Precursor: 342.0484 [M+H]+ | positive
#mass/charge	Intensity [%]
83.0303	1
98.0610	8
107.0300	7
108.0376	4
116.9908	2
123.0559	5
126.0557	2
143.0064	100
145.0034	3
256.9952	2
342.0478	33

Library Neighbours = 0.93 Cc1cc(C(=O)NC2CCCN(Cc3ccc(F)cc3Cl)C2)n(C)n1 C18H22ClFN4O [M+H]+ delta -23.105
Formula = C14H13ClFN3O2S
Fragments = 143.0064 C7H5ClF+; 107.0300 C7H4F+; 98.0610 C5H8NO+
Smiles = O=C1CCCN1Cc1nnc(SCc2cc(Cl)ccc2F)o1
Instrument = Bruker timsTOF Pro 2
Collision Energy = stepped 20/40/60 eV
Ccs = 177.5
